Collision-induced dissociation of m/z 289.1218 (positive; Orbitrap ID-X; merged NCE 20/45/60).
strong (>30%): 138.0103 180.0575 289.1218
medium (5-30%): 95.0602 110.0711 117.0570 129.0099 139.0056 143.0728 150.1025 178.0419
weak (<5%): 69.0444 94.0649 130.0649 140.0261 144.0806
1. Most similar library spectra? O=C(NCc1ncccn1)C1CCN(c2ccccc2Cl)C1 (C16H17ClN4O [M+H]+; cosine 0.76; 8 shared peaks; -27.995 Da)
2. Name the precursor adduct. [M+H]+
3. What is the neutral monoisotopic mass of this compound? 288.1142
4. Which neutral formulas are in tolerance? C15H17ClN4 (+1.2 ppm), C9H21FN2O5S (-3.5 ppm), C7H21ClN6O2S (+3.5 ppm), C9H18F2N2O6 (+4.3 ppm), C7H15F3N6O3 (-4.3 ppm); 18 CHNOPSFCl formulas within 5 ppm
5. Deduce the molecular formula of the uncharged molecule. C15H17ClN4
6. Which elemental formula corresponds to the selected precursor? C15H18ClN4+
7. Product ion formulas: 180.0575 C10H11ClN+, 178.0419 C10H9ClN+, 150.1025 C8H12N3+, 143.0728 C10H9N+, 138.0103 C7H5ClN+, 117.0570 C8H7N+, 110.0711 C5H8N3+, 95.0602 C5H7N2+
8. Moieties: aniline nitrogen; benzene ring; pyrrolidine; pyrimidine; aryl chloride
9. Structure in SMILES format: Cc1nccc(NC2CCN(c3ccc(Cl)cc3)C2)n1
